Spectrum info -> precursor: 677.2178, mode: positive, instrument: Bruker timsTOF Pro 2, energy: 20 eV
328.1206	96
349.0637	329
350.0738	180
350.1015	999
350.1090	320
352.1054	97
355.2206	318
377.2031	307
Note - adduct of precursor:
[2M+Na]+
Proposed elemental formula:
C15H21NO5S
